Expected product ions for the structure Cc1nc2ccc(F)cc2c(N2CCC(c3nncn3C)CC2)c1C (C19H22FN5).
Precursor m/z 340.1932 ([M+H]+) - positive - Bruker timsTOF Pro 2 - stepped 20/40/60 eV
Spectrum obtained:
84.0557 26
110.0714 23
122.0714 28
124.0876 61
134.0717 34
135.0788 21
150.1030 185
161.0641 59
174.0722 21
176.0872 147
201.0829 34
203.0980 52
255.1298 238
257.1440 27
297.1515 22
340.1940 999
Collision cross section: 181.4
